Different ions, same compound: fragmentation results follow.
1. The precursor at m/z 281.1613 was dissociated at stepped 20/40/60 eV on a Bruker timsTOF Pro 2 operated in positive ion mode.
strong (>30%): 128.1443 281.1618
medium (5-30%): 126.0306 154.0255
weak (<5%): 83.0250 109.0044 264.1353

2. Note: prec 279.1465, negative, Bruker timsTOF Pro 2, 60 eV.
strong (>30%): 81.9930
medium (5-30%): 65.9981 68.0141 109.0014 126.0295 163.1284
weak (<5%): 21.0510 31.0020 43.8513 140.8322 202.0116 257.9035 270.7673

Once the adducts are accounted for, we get 280.1540 from 281.1613 as [M+H]+; 280.1538 from 279.1465 as [M-H]-.
Question: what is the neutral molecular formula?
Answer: C13H20N4O3
Question: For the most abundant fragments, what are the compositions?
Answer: from the [M-H]- precursor, 126.0295 C4H4N3O2-; 68.0141 C3H2NO-
Question: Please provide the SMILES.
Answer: CC(C)C1CCN(C(=O)c2[nH]c(=O)[nH]c(=O)c2N)CC1
